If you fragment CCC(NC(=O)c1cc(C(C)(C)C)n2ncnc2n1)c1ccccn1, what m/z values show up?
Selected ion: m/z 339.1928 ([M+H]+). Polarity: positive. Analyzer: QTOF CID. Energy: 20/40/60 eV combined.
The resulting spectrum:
(339.1933 68); (220.1198 13); (205.0961 3); (203.0935 2); (190.0726 3); (175.0984 8); (120.0811 100); (118.0656 3); (92.0495 28); (78.0338 6)
CCS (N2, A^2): 190.1
